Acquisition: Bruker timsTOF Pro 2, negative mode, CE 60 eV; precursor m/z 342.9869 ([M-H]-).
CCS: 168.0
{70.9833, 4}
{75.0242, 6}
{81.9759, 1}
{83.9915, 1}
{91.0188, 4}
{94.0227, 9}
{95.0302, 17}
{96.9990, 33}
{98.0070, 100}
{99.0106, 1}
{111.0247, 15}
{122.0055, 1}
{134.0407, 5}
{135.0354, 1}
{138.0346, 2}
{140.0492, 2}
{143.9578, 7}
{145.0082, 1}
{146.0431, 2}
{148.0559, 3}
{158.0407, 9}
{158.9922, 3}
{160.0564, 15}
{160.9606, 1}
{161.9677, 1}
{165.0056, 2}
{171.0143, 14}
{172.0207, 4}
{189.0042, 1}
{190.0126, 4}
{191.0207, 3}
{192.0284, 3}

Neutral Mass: 343.9937
Candidate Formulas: C12H9FN2O5S2 (+1.4 ppm), C13H9ClO9 (+1.9 ppm), C8H8F3N4O4PS (-4.1 ppm), C7H5Cl2F3N8O (+7.6 ppm); 132 CHNOPSFCl formulas within 10 ppm
Formula: C12H9FN2O5S2
Groups: carboxylic acid; amide; sulfonamide; benzene ring; thiophene; aryl fluoride
Smiles: NC(=O)c1sccc1NS(=O)(=O)c1ccc(C(=O)O)c(F)c1
Name: 4-[(2-carbamoylthiophen-3-yl)sulfamoyl]-2-fluorobenzoic acid
